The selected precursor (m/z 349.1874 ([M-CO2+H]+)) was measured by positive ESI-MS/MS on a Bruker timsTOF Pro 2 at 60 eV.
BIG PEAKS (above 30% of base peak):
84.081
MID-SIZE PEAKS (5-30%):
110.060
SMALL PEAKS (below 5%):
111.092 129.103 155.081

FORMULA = C19H20N8O2
GROUPS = amide, urea, pyridine, piperidine, pyrazole
SMILES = O=C(Nc1cnccn1)C1CCN(C(=O)Nc2cccnc2-n2cccn2)CC1
